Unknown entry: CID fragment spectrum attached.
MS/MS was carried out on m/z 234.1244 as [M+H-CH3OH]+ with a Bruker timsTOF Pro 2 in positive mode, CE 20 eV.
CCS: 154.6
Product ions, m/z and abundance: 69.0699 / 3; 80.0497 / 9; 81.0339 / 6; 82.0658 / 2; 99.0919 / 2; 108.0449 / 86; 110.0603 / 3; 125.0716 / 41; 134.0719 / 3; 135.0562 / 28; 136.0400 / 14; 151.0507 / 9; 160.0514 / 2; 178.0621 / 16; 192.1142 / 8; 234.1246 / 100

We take [M+H-CH3OH]+, so the intact neutral weighs 234.1244 + 31.0189 = 265.1433 Da.
10 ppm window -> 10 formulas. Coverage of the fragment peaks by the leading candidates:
C10H20FN3O4 -1.7 ppm, 28%
C13H19N3O3 +2.6 ppm, 100%
C8H20ClN7O +5.9 ppm, 64%
C7H20N7O2P +6.5 ppm, 87%
C13H19N3O3 explains the most fragment signal, so it is taken as the formula (+2.6 ppm, 6 rings plus double bonds).
Breaking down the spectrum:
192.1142 C10H14N3O+, loss of C2H2O
178.0621 C8H8N3O2+, loss of butene (C4H8)
135.0562 C7H7N2O+, loss of C5H9NO
125.0716 C6H9N2O+, loss of C6H7NO
108.0449 C6H6NO+, loss of C6H10N2O
81.0339 C5H5O+, loss of C7H11N3O
80.0497 C5H6N+, loss of C7H10N2O2
Candidate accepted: COCc1ccc(CNc2nnc(C(C)(C)C)o2)o1, C13H19N3O3.
